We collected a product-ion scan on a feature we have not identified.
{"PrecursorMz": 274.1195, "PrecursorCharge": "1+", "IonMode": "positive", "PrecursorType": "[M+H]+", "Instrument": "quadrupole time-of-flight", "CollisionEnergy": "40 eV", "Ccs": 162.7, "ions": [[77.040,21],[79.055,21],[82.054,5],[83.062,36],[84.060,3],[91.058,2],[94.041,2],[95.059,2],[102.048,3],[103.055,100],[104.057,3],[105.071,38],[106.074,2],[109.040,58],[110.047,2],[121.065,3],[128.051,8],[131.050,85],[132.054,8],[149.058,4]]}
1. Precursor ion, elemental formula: C14H16N3O3+
2. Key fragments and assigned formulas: 131.050 C9H7O+, 109.040 C5H5N2O+, 105.071 C8H9+, 103.055 C8H7+, 83.062 C4H7N2+
3. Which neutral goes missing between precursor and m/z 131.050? C5H9N3O2
4. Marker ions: 77.040 = phenyl
5. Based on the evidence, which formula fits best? C14H15N3O3
6. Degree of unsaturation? 9
7. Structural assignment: Cn1nccc1C(=O)NCCc1ccc(C(=O)O)cc1
